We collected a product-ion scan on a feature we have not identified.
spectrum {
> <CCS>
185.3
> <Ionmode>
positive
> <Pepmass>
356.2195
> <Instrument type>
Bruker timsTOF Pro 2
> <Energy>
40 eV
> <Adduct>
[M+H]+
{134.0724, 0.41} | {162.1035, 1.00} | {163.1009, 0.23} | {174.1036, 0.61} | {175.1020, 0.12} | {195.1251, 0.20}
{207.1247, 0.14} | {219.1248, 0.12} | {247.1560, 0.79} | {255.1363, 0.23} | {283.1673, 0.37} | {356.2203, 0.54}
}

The [M+H]+ assignment implies a neutral mass of 356.2195 - 1.0073 = 355.2122 Da.
Entry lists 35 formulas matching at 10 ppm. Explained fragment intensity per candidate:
C20H28F3NO -0.2 ppm, 100%
C18H25N7O +0.5 ppm, 100%
C16H30N5O2P -4.2 ppm, 100%
C18H30FN3OS +8.1 ppm, 95%
Equal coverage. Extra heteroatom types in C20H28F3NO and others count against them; C18H25N7O stands (+0.5 ppm, RDBE 10).
Annotated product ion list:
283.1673 C15H19N6+, loss of C3H7NO
255.1363 C13H15N6+, loss of C5H11NO
247.1560 C13H19N4O+, loss of C5H7N3
207.1247 C10H15N4O+, loss of C8H11N3
195.1251 C9H15N4O+, loss of C9H11N3
174.1036 C10H12N3+, loss of C8H14N4O
163.1009 C8H11N4+, loss of C10H15N3O
162.1035 C9H12N3+, loss of C9H14N4O
134.0724 C7H8N3+, loss of C11H18N4O
These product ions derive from Cc1ccnc(NC2CCN(c3nc(C(=O)N(C)C)nc(C)c3C)C2)n1, molecular formula C18H25N7O.
